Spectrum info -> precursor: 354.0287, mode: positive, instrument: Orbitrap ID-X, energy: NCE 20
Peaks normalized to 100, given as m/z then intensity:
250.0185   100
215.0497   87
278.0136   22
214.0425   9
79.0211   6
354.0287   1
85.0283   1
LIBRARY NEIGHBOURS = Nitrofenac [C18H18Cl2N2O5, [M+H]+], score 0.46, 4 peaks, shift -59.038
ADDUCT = [M+H]+
FORMULA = C16H13Cl2NO4
PRECURSOR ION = C16H14Cl2NO4+
FRAGMENTS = 278.0136 C14H10Cl2NO+; 250.0185 C13H10Cl2N+; 214.0425 C13H9ClN+
CLASS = Halobenzenes
SMILES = O=C(O)COC(=O)Cc1ccccc1Nc1c(Cl)cccc1Cl
NAME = Aceclofenac
